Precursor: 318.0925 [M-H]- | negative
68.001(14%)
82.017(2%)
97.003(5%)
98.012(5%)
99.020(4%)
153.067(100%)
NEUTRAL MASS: 319.0991
FORMULA: C15H17N3O3S
RDBE: 9
SMILES: COc1ccc(-c2nsc(NC(=O)COCC3CC3)n2)cc1
INSTRUMENT: Bruker timsTOF Pro 2
COLLISION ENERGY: 60 eV
CCS: 182.6
